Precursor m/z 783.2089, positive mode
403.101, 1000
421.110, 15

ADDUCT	[2M+Na]+
FORMULA	C17H15F3N4O3
INSTRUMENT	Bruker timsTOF Pro 2
COLLISION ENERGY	20 eV
CCS	259.9
